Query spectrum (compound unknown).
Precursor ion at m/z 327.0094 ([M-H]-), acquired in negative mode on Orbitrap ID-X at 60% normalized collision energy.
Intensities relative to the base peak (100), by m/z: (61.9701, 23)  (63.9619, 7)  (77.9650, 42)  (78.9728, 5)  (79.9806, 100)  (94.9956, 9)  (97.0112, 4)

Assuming [M-H]-, subtracting the adduct gives 327.0094 + 1.0073 = 328.0167 Da for the neutral.
Mass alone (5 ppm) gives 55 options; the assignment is C10H11F3N2O3S2, error +1.1 ppm, RDBE 5.
The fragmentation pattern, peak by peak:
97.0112 C5H5S-, loss of C5H5F3N2O3S
94.9956 C5H3S-, loss of C5H7F3N2O3S
79.9806 H2NO2S-, loss of C10H8F3NOS
78.9728 HNO2S-, loss of C10H9F3NOS
77.9650 NO2S-, loss of C10H10F3NOS
63.9619 O2S-, loss of C10H10F3N2OS
61.9701 NOS-, loss of C10H10F3NO2S
These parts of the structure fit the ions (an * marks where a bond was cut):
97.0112 *Cc1ccc(*)s1
94.9956 *Cc1ccc(*)s1
79.9806 *S(N)(=O)=O
78.9728 *S(N)(=O)=O
The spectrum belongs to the C10H11F3N2O3S2 compound NS(=O)(=O)c1ccc(CC(=O)NC2(C(F)(F)F)CC2)s1.
